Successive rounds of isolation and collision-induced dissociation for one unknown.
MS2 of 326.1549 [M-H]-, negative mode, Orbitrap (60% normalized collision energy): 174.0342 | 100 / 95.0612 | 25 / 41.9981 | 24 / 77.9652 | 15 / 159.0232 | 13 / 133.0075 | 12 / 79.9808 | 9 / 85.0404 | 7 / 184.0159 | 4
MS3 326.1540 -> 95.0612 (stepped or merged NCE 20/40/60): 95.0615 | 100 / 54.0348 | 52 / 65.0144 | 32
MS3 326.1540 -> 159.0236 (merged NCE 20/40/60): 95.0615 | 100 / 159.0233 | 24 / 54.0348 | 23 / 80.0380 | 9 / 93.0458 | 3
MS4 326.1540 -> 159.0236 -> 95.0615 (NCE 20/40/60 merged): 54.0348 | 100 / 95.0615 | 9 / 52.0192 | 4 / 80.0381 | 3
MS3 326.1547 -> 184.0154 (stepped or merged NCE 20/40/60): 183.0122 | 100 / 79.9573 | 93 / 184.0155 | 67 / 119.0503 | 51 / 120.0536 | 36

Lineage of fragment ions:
C15H24N3O3S- -(C10H17NO3S)-> C5H7N2-
C15H24N3O3S- -(C10H17NO)-> C5H7N2O2S- -(O2S)-> C5H7N2-
Formula	C15H25N3O3S
Smiles	C1(CC(=O)NS(=O)(=O)c2cn(C)nc2C)CCC(C)(C)CC1
